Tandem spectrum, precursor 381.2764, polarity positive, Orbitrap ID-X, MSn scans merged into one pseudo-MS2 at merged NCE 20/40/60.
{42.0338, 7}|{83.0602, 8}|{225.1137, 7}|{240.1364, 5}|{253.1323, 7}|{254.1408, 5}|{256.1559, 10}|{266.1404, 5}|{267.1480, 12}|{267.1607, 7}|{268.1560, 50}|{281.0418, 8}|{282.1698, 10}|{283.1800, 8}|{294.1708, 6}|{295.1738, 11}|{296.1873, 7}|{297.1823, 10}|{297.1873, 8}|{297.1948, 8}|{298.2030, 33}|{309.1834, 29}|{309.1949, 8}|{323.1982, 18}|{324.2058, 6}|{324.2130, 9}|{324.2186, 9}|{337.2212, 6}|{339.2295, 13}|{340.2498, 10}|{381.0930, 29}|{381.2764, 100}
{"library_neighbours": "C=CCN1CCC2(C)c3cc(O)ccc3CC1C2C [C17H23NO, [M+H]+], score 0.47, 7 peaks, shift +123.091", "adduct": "[M+H]+", "neutral_mass": "380.2688", "formula": "C22H32N6", "class": "Organoheterocyclic compounds > Pyridines and derivatives > Pyrazolylpyridines", "groups": "pyridine; pyrazole; pyrimidine", "smiles": "CCCN(CCC)c1cc(C)nc2c(-c3cnc(N(C)C)cc3C)c(C)nn12"}
